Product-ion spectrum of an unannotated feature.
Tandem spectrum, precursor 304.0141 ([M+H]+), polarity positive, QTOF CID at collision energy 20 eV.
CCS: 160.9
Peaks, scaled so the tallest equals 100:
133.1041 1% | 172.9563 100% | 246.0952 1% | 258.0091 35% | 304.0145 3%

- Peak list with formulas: 258.0091 C11H10Cl2NO2+, 172.9563 C7H3Cl2O+
- Annotate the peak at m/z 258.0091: C11H10Cl2NO2+
- Annotated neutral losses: CH2O2 (formic acid (or H2O + CO)) to 258.0091
- what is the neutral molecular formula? C12H11Cl2NO4
- Double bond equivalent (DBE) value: 7
- Structure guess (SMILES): O=C(O)C1COCCN1C(=O)c1cc(Cl)ccc1Cl
